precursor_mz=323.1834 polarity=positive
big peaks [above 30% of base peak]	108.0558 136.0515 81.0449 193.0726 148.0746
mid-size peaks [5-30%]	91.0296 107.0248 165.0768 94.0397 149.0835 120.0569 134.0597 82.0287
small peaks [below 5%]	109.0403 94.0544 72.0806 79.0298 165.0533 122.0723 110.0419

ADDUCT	[M+H]+
CANDIDATE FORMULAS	C19H27FOS (-1.7 ppm), C14H22N6O3 (+2.4 ppm), C13H27ClN4O3 (-3.2 ppm), C19H24F2O2 (+5.2 ppm), C11H23F5N4O (-9.6 ppm); 27 CHNOPSFCl formulas within 10 ppm
FORMULA	C14H22N6O3
PRECURSOR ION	C14H23N6O3+
FRAGMENTS	149.0835 C7H9N4+, 94.0544 C5H6N2+, 82.0287 C4H4NO+, 81.0449 C4H5N2+, 72.0806 C4H10N+
GROUPS	amide; tertiary amine; imidazole; pyrimidine
SMILES	CC(C)NC(=O)CN(C)Cc1nc2c(=O)n(C)c(=O)n(C)c2[nH]1
NAME	2-{[(1,3-dimethyl-2,6-dioxo-2,3,6,9-tetrahydro-1H-purin-8-yl)methyl](methyl)amino}-N-(propan-2-yl)acetamide
INSTRUMENT	Bruker timsTOF Pro 2
COLLISION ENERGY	60 eV
CCS	180.1
